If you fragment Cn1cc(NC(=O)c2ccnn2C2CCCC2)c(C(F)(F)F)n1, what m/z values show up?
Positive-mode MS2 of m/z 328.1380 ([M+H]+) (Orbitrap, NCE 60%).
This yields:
* 42.0337; 2
* 69.0695; 2
* 78.0335; 3
* 90.0335; 3
* 95.0236; 100
* 96.0440; 4
* 113.0342; 48
* 117.0446; 2
* 118.0406; 2
* 124.0190; 3
* 144.0553; 33
* 152.0452; 5
* 164.0616; 5
* 200.0567; 2
* 218.0672; 3
* 220.0630; 74
